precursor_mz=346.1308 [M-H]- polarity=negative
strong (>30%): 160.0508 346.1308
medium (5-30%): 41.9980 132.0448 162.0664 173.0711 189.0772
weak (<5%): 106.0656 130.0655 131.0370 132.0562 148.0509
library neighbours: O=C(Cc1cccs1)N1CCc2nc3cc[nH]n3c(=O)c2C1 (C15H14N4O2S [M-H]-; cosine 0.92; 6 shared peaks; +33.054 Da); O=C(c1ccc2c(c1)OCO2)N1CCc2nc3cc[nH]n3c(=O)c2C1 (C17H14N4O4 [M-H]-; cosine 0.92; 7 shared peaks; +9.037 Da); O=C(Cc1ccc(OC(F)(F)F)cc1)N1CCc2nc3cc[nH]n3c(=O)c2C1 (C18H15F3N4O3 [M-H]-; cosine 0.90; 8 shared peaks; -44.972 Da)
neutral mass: 347.1382
candidate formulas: C19H17N5O2 (-0.4 ppm), C13H24F3NO4S (+0.8 ppm), C11H21N7O4S (+1.4 ppm), C9H26N5O5PS (-3.3 ppm), C16H23F2NO3S (+4.0 ppm); 32 CHNOPSFCl formulas within 5 ppm
formula: C19H17N5O2
diagnostic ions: 41.9980 = cyanate
rdbe: 14
smiles: O=C(Cc1c[nH]c2ccccc12)N1CCc2nc3cc[nH]n3c(=O)c2C1
instrument: Orbitrap ID-X
collision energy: merged NCE 20/45/60
